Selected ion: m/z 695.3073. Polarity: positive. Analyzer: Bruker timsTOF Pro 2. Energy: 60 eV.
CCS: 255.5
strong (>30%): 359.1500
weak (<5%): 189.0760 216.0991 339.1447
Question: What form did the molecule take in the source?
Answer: [2M+Na]+
Question: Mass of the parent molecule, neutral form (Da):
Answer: 336.1598
Question: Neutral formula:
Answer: C16H21FN4O3
Question: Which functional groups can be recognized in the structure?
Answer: amide; pyrrolidine; furan
Question: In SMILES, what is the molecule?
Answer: Cc1cc(C(=O)N(C)CC2CC(F)CN2c2nnc(C)o2)c(C)o1
